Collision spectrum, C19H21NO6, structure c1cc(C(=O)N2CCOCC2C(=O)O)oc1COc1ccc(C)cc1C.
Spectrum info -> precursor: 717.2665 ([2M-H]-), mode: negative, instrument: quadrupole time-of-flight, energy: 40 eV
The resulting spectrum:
121.065:13 124.016:3 201.093:4 245.082:100 314.140:9 358.130:85
